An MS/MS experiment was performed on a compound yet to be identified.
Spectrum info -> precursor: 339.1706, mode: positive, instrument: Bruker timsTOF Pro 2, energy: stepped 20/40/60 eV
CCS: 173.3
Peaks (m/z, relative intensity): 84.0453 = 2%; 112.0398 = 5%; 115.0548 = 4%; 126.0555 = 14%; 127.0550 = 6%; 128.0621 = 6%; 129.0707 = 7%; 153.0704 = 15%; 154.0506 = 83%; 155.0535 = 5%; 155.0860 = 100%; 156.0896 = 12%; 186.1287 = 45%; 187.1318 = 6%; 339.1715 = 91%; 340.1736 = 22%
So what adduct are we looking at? [M+H]+
Monoisotopic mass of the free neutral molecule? 338.1630
The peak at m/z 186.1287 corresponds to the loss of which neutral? C7H7NO3
Which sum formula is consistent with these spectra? C20H22N2O3
Functional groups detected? amide, imide, benzene ring
Structure, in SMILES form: CN(CCc1cccc2ccccc12)C(=O)CCN1C(=O)CCC1=O
